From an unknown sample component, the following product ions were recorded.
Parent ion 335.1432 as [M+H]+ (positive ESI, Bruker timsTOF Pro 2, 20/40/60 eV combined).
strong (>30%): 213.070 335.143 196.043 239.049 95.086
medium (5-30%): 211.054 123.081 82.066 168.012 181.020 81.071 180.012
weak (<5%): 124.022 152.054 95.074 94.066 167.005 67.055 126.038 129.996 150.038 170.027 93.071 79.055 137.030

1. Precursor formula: C17H23N2O3S+
2. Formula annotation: C17H22N2O3S
3. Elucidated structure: O=C(O)c1cnc(C2CCN(C(=O)CC3=CCCCC3)CC2)s1
